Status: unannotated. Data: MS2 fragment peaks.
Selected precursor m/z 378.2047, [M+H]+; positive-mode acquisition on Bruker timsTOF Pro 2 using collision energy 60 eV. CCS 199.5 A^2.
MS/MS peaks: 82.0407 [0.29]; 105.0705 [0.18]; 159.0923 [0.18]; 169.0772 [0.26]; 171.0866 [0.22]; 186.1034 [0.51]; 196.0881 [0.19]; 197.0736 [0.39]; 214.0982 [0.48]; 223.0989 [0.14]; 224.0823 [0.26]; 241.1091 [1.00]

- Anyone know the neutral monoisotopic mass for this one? 377.1964
- Interpret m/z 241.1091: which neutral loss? C7H11N3
- Composition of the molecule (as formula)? C20H23N7O
- How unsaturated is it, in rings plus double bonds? 13
- Detected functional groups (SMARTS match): benzene ring, pyrazole, pyrimidine
- SMILES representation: Cc1cc(C)cc(-n2ncc3c(=O)n(Cc4ncnn4C(C)(C)C)cnc32)c1
